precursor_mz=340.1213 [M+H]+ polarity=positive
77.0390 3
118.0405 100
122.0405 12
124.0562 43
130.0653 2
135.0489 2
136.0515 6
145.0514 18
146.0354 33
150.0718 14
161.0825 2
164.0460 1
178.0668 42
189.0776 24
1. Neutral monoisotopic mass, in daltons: 339.1132
2. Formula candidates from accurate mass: C17H14FN5O2 (+2.6 ppm), C15H24Cl2FNO2 (-8.2 ppm), C14H15F6N3 (-8.8 ppm), C11H19ClFN5O4 (+9.0 ppm); 66 CHNOPSFCl formulas within 10 ppm
3. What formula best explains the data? C17H14FN5O2
4. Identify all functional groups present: amide; lactam; benzene ring; pyridine; imidazole; aryl fluoride
5. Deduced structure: N(C(=O)c1ccc2nc[nH]c2n1)C1CCN(c2ccccc2F)C1=O
6. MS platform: Bruker timsTOF Pro 2
7. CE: 40 eV
8. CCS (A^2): 180.6
